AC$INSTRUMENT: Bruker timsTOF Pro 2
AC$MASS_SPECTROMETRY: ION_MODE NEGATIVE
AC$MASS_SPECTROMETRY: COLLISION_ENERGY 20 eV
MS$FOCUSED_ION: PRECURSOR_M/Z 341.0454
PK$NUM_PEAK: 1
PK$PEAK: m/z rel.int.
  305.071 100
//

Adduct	[M+Cl]-
Neutral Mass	306.0771
Formula	C15H15ClN2O3
Smiles	O=C(Cc1c[nH]c2ccc(Cl)cc12)NC1CC(C(=O)O)C1
